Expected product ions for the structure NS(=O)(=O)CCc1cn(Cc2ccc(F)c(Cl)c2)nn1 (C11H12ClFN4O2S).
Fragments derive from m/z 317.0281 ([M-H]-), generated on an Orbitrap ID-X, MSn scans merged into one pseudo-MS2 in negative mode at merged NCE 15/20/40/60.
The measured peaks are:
peak 44.9980 0.07
peak 61.9701 0.40
peak 63.9620 0.14
peak 79.9806 1.00
peak 112.9854 0.04
peak 136.9836 0.02
peak 317.0278 0.11
